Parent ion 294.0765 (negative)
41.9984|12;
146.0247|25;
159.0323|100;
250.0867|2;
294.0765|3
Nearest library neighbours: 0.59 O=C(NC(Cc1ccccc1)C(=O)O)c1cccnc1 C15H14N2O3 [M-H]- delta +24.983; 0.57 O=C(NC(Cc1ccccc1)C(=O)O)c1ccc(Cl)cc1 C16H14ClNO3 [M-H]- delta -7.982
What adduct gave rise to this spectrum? [M-H]-
Q: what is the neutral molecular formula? C17H13NO4
Product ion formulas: 159.0323 C9H5NO2-; 146.0247 C8H4NO2-; 41.9984 CNO-
Notable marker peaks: 41.9984 = cyanate
Top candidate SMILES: O=C(O)C(Cc1ccccc1)N1C(=O)c2ccccc2C1=O
Which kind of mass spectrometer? Orbitrap ID-X, MSn scans merged into one pseudo-MS2
Collision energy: merged NCE 15/20/40/60
